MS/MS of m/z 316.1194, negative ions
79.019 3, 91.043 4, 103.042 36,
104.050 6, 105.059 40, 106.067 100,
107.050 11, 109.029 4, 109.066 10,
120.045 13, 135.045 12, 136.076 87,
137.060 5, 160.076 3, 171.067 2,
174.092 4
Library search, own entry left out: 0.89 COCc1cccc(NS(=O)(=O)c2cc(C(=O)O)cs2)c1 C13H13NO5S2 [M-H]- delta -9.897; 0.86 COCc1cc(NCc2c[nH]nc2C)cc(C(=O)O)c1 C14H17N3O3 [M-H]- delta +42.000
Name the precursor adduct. [M-H]-
Molecular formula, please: C17H19NO5
Major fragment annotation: 136.076 C8H10NO-, 135.045 C8H7O2-, 120.045 C7H6NO-, 106.067 C7H8N-, 105.059 C7H7N-
What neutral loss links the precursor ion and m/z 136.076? C9H8O4
Canonical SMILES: CCc1oc(C(=O)Nc2cc(COC)cc(C(=O)O)c2)cc1C
Instrument: Bruker timsTOF Pro 2
Which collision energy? 60 eV
CCS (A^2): 192.1
